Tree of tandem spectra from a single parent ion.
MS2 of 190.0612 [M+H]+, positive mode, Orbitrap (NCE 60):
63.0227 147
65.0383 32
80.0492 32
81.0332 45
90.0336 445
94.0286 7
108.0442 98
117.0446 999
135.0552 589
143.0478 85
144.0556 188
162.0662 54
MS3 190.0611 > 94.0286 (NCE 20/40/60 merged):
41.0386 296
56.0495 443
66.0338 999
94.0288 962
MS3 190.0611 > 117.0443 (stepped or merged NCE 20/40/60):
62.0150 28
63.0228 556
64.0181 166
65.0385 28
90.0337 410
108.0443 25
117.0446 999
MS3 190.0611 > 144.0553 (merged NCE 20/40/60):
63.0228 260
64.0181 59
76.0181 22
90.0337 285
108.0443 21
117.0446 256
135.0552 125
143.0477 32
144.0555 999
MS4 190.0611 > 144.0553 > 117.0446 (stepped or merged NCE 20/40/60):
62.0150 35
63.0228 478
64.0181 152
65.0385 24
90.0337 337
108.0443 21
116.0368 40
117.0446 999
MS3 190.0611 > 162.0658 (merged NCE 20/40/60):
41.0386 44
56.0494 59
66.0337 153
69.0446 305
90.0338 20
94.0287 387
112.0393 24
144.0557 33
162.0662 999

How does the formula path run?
C9H8N3O2+ -(C4H4N2O)-> C5H4NO+
C9H8N3O2+ -(CH2O2)-> C8H6N3+ -(CHN)-> C7H5N2+
C9H8N3O2+ -(CO)-> C8H8N3O+
Q: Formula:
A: C9H7N3O2
Q: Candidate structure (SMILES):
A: O=C(O)c1cccc(-n2cccn2)n1
